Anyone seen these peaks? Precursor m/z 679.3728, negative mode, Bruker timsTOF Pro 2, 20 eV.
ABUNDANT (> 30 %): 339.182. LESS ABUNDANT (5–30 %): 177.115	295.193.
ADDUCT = [2M-H]-
NEUTRAL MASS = 340.1899
FORMULA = C19H24N4O2
FRAGMENTS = 339.182 C19H23N4O2-, 295.193 C18H23N4-, 177.115 C9H13N4-
GROUPS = carboxylic acid, tertiary amine, benzene ring, pyrrolidine
SMILES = c1ccc(C2(C(=O)O)CCN(Cc3nnc4n3CCCCC4)C2)cc1
NAME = 3-phenyl-1-({5H,6H,7H,8H,9H-[1,2,4]triazolo[4,3-a]azepin-3-yl}methyl)pyrrolidine-3-carboxylic acid
